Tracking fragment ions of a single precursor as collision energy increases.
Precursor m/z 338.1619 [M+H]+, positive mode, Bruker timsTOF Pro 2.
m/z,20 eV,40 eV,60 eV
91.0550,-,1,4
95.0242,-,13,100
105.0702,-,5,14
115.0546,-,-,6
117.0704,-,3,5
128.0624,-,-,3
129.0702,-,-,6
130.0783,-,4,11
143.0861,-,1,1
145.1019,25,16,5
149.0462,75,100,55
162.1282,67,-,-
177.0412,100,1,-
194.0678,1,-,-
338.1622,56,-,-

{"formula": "C18H19N5O2", "smiles": "Cc1ccccc1C1CCCN1C(=O)Cn1ncn2nccc2c1=O"}
